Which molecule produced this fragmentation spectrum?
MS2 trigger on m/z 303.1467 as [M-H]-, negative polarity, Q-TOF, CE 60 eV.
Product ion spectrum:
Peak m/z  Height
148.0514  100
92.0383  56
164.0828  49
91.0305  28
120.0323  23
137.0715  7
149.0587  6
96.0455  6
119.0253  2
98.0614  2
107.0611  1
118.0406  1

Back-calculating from [M-H]-, 303.1467 + 1.0073 yields a neutral mass of 304.1540 Da.
Mass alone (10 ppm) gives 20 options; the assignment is C15H20N4O3, error +1.4 ppm, RDBE 8.
Product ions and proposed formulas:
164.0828 C8H10N3O-, loss of C7H9NO2
148.0514 C7H6N3O-, loss of C8H13NO2
137.0715 C7H9N2O-, loss of C8H10N2O2
120.0323 C6H4N2O-, loss of C9H15N2O2
96.0455 C5H6NO-, loss of C10H13N3O2
92.0383 C5H4N2-, loss of C10H15N2O3
91.0305 C5H3N2-, loss of C10H16N2O3
The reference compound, CCN1CC(C(=O)Nc2ccc(C(=O)N(C)C)cn2)CC1=O, has the formula C15H20N4O3.
